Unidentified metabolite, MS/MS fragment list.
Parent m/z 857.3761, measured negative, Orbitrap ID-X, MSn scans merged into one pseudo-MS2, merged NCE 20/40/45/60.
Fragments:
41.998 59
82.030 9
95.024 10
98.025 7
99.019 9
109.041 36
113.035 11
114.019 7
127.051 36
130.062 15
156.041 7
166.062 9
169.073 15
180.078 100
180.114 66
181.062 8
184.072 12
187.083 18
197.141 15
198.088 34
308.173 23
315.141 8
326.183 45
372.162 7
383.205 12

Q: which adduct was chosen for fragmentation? [M-H]-
Neutral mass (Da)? 858.3832
Calculated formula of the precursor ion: C33H53N12O15-
Which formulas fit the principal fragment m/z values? 180.114 C9H14N3O-; 180.078 C8H10N3O2-; 41.998 CNO-
Annotate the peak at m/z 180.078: C8H10N3O2-
Neutral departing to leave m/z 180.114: C24H39N9O14
Do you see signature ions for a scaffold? 41.998 = cyanate
Based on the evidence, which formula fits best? C33H54N12O15
How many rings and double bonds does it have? 13
List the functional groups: carboxylic acid; amide; lactam; alcohol; primary amine
Which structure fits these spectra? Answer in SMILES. C(=O)(NC(CCCCN)C(=O)NC(CO)C(=O)NC(CCC(N)=O)C(=O)NCC(=O)NCC(=O)NC(CO)C(=O)NC(CC(N)=O)C(=O)O)C(C)NC(=O)C1CCC(=O)N1
Identified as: Nonathymulin
